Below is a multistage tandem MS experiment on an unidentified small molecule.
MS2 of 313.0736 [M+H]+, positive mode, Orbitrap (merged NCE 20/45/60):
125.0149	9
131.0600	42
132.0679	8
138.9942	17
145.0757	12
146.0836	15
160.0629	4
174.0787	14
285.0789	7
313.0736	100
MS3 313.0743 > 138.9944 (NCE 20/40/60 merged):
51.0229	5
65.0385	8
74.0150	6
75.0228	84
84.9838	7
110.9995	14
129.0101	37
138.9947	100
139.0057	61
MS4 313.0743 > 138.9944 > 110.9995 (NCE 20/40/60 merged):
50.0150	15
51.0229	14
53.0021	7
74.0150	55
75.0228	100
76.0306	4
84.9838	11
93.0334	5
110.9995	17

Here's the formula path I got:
C17H14ClN2O2+ -(C10H10N2O)-> C7H4ClO+ -(CO)-> C6H4Cl+
- Which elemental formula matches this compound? C17H13ClN2O2
- Write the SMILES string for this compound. Cc1nc2ccccc2n(CC(=O)c2ccc(Cl)cc2)c1=O
